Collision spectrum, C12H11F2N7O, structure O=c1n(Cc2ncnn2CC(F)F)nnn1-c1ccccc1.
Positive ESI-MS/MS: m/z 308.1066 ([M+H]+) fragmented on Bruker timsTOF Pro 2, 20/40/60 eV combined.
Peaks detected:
189.0590 100
146.0529 48
87.0360 20
308.1072 12
134.0524 7
161.0642 2
119.0610 2
Ion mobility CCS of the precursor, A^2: 167.2
